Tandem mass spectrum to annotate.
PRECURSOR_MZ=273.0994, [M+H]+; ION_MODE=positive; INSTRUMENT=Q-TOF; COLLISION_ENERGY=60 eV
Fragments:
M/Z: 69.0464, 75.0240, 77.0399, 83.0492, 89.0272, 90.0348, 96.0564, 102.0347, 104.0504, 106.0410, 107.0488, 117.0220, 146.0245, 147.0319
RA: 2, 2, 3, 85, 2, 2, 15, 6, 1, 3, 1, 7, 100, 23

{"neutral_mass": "272.0909", "precursor_ion": "C13H13N4O3+", "fragments": "146.0245 C8H4NO2+, 106.0410 C5H4N3+, 102.0347 C7H4N+, 96.0564 C4H6N3+, 77.0399 C6H5+", "formula": "C13H12N4O3", "smiles": "COc1cc(C#N)ccc1OCC(=O)Nc1cc[nH]n1"}
